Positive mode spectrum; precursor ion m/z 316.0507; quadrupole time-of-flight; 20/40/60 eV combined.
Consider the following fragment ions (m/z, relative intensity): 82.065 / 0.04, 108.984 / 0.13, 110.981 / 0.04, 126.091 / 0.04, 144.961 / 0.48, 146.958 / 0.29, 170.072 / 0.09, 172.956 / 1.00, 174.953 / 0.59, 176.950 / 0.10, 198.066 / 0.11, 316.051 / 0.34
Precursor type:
[M+H]+
Formula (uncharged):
C14H15Cl2NO3
Which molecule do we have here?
2-[1-(3,4-dichlorobenzoyl)piperidin-4-yl]acetic acid
Give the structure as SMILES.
O=C(O)CC1CCN(C(=O)c2ccc(Cl)c(Cl)c2)CC1
